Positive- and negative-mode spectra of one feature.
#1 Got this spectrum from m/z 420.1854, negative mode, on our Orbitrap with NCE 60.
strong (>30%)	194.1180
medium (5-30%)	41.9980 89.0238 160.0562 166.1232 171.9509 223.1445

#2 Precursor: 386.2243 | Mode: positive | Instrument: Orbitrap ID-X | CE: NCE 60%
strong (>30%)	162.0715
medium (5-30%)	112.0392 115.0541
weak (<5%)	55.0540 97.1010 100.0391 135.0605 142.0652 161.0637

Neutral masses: 385.2160 from 420.1854 as [M+Cl]-; 385.2170 from 386.2243 as [M+H]+.
1. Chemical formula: C22H28FN3O2
2. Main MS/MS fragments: from the [M+H]+ precursor, 162.0715 C10H9FN+; 142.0652 C10H8N+; 115.0541 C9H7+; 112.0392 C5H6NO2+
3. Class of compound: Indoles and derivatives / Indoles
4. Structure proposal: O=C(NC1CCCCCC1)C1CC(=O)N(CCc2c[nH]c3ccc(F)cc23)C1
5. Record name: N-cycloheptyl-1-[2-(5-fluoro-1H-indol-3-yl)ethyl]-5-oxopyrrolidine-3-carboxamide
